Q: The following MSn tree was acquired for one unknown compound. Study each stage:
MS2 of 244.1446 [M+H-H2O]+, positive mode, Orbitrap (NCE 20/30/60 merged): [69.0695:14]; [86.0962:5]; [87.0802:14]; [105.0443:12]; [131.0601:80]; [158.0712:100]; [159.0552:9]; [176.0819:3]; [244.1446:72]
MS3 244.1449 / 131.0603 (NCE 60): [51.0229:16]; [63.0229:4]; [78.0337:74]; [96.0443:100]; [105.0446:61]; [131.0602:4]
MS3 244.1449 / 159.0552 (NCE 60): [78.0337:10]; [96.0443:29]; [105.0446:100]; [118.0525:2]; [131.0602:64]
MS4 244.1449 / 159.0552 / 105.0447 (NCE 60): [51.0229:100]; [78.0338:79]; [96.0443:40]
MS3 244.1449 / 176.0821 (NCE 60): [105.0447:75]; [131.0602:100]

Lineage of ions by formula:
C14H18N3O+, minus C6H11NO gives C8H7N2+
C14H18N3O+, minus C5H11N gives C9H7N2O+, minus C3H2O gives C6H5N2+
C14H18N3O+, minus C5H8 gives C9H10N3O+
FORMULA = C14H19N3O2
SMILES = n12ccccc1nc(CC(=O)NC(C)(C)C(C)O)c2
